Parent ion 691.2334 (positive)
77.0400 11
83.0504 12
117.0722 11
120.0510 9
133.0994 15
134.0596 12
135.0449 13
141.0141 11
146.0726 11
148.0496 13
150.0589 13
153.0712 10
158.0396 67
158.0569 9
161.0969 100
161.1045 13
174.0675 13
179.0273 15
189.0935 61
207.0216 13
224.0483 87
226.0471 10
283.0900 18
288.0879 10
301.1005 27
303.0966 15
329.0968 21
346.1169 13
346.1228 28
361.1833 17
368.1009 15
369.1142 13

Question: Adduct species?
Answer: [2M+H]+
Question: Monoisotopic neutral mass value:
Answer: 345.1147
Question: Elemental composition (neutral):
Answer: C17H19N3O3S
Question: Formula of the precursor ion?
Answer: C34H39N6O6S2+
Question: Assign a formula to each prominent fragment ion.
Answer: 301.1005 C16H17N2O2S+, 283.0900 C16H15N2OS+, 224.0483 C9H10N3O2S+, 179.0273 C8H7N2OS+, 161.0969 C11H13O+, 134.0596 C8H8NO+, 133.0994 C10H13+, 77.0400 C6H5+
Question: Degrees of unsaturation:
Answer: 10
Question: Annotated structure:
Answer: o1c(C2CC2C)ccc1C1CC1C(=O)Nc1nc(CC(N)=O)cs1
Question: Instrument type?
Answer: Bruker timsTOF Pro 2
Question: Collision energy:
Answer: 60 eV
Question: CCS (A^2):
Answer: 254.2
